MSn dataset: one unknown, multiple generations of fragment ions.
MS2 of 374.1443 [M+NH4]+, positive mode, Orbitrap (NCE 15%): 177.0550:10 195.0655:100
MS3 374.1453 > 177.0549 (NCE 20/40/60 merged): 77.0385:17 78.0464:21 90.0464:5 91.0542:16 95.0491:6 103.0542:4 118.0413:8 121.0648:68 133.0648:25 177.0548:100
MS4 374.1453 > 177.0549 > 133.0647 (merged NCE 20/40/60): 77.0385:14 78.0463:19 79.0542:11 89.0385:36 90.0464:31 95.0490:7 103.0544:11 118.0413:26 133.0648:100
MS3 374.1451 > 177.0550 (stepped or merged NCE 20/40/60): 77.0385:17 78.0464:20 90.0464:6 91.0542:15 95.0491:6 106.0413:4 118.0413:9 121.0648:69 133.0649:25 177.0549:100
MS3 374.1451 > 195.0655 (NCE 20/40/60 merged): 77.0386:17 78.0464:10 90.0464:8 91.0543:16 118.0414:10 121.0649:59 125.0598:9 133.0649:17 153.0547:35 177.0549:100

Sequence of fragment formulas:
C16H24NO9+ -(C6H15NO6)-> C10H9O3+ -(CO2)-> C9H9O+
C16H24NO9+ -(C6H13NO5)-> C10H11O4+
Formula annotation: C16H20O9. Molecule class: Organic oxygen compounds > Organooxygen compounds > Carbohydrates and carbohydrate conjugates. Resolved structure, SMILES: COc1ccc(C=CC(=O)O)c(OC2OC(CO)C(O)C(O)C2O)c1. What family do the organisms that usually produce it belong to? Asteraceae.
